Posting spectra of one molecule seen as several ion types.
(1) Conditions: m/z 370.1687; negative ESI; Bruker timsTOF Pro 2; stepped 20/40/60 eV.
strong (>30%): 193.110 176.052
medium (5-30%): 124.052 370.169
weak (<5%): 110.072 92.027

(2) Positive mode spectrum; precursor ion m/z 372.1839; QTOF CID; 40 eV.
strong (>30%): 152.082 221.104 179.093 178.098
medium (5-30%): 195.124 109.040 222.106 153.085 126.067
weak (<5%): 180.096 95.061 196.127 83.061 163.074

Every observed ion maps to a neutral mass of 371.1760 from 370.1687 as [M-H]-, 371.1766 from 372.1839 as [M+H]+.
FORMULA	C19H22FN5O2
FRAGMENTS	from the [M-H]- precursor, 176.052 C10H7FNO-; 124.052 C5H6N3O-; 110.072 C5H8N3-
SMILES	COc1ccnc(N2CCN(C(=O)NC3CC3c3cccc(F)c3)CC2)n1
